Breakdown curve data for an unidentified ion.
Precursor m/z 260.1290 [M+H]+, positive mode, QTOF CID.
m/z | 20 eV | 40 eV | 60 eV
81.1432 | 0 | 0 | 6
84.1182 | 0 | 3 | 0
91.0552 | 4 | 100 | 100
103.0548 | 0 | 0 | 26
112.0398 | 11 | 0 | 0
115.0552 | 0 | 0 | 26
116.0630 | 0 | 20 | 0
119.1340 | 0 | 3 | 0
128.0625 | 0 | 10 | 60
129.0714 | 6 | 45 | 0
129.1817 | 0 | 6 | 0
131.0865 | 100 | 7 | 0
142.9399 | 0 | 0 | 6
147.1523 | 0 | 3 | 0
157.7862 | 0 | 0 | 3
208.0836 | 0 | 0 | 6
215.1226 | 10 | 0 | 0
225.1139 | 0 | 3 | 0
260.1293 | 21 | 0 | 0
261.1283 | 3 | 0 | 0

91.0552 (C7H7+) becomes the base peak at high energy, while 131.0865 (C10H11+) holds that role at low energy.
1. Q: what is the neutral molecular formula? C15H17NO3
2. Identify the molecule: 2-[(3-phenylcyclobutyl)carbamoyl]cyclopropane-1-carboxylic acid
3. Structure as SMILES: O=C(O)C1CC1C(=O)NC1CC(c2ccccc2)C1
